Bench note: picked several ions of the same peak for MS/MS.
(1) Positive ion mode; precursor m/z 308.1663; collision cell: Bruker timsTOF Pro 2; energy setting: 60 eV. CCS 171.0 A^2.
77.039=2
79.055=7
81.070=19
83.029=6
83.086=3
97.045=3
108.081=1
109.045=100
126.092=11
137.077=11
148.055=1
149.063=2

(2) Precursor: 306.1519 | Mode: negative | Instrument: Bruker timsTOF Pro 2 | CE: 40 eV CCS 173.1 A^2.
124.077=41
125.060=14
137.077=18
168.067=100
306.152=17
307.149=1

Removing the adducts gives 307.1590 from 308.1663 as [M+H]+; 307.1592 from 306.1519 as [M-H]-.
1. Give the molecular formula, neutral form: C17H22FNO3
2. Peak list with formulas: from the [M+H]+ precursor, 137.077 C9H10F+; 126.092 C7H12NO+; 109.045 C7H6F+; 81.070 C6H9+; 79.055 C6H7+
3. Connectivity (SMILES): CC(C)(C(=O)NC1CCC(C(=O)O)CC1)c1cccc(F)c1
